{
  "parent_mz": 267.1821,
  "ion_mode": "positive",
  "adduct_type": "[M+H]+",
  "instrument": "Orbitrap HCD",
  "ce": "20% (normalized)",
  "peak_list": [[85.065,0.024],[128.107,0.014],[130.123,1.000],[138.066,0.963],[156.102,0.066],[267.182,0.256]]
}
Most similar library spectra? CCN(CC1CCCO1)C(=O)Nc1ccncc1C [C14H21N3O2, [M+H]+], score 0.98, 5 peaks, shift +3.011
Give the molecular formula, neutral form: C13H22N4O2
2D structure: CCN(CC1CCCO1)C(=O)Nc1cc(C)nn1C
